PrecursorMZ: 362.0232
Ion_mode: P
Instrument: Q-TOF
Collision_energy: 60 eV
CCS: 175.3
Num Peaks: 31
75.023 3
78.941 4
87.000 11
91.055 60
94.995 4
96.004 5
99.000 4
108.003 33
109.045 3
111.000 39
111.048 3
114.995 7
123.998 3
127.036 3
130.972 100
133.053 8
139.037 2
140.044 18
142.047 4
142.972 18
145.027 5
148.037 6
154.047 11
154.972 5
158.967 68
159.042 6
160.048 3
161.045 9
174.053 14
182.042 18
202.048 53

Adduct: [M+H]+
Formula: C15H11ClF3NO2S
Name: 2-(4-chlorobenzenesulfinyl)-N-[4-(trifluoromethyl)phenyl]acetamide
Smiles: O=C(CS(=O)c1ccc(Cl)cc1)Nc1ccc(C(F)(F)F)cc1
